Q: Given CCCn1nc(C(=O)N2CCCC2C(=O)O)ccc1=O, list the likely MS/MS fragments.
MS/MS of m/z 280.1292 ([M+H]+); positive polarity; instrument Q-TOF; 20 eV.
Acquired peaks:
280.130 999
238.083 136
234.124 279
192.077 563
165.066 390
123.020 24
70.066 41
